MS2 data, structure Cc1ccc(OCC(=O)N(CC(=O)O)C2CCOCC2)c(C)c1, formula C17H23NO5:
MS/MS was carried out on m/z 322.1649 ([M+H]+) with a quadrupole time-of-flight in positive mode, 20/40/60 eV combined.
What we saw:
77.0391 135 C6H5+
79.0548 166 C6H7+
83.0499 89 C5H7O+
85.0654 124 C5H9O+
88.0397 214 C3H6NO2+
91.0548 56 C7H7+
103.0550 137 C8H7+
105.0705 890 C8H9+
107.0861 78 C8H11+
128.0715 132 C6H10NO2+
135.0813 999 C9H11O+
160.0978 39 C7H14NO3+
163.0767 117 C10H11O2+
172.0977 151 C8H14NO3+
192.1031 288 C11H14NO2+
204.1029 74 C12H14NO2+
220.0976 127 C12H14NO3+
238.1080 848 C12H16NO4+
250.1086 35 C13H16NO4+
322.1655 181 C17H24NO5+
